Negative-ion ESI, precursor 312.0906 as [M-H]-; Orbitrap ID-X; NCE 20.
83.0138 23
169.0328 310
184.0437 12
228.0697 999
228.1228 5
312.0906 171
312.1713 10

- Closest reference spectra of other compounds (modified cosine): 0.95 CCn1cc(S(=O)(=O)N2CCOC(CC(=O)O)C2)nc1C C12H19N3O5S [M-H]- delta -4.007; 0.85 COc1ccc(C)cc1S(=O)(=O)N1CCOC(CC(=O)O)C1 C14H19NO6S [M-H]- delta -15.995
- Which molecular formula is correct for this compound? C14H19NO5S
- State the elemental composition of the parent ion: C14H18NO5S-
- Fragment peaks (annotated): 228.0697 C10H14NO3S-; 169.0328 C8H9O2S-
- Equivalents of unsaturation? 6
- functional_groups: carboxylic acid; sulfonamide; benzene ring; morpholine
- Predicted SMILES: Cc1ccc(S(=O)(=O)N2CCOC(CC(=O)O)C2)cc1C
